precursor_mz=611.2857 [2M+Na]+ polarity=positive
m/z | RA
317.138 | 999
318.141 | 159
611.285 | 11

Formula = C17H18N4O
Instrument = Bruker timsTOF Pro 2
Collision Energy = 20 eV
Ccs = 244.3
